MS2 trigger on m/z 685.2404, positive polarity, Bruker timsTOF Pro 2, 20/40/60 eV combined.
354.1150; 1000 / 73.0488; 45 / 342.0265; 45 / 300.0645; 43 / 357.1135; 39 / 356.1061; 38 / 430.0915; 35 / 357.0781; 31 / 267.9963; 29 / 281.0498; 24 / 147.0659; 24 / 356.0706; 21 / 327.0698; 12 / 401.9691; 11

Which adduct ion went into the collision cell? [2M+Na]+. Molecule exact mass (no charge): 331.1254. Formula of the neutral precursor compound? C15H22FNO4S. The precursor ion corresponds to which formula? C30H44F2N2NaO8S2+. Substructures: methoxy; sulfonamide; benzene ring; aryl fluoride. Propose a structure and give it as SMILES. COCC1CCCCN(S(=O)(=O)c2ccc(F)c(OC)c2)C1.
